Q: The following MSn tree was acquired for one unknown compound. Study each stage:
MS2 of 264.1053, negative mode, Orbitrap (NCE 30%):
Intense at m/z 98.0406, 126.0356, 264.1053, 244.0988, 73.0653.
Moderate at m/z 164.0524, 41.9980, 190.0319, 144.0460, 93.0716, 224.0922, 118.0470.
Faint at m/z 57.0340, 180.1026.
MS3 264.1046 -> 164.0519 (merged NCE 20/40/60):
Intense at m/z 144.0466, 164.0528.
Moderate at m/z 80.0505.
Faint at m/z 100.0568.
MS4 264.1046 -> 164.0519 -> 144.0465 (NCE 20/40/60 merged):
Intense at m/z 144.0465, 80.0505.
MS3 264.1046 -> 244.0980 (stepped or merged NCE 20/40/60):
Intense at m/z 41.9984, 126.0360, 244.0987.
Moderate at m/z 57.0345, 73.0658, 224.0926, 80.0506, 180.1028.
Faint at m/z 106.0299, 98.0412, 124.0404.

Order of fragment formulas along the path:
C11H16F2NO4- -(FH)-> C11H15FNO4-
1. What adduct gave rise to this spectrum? [M-H]-
2. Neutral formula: C11H17F2NO4
3. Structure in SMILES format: CC(C)(C)OC(=O)N1CC(F)(F)CC1(C)C(=O)O
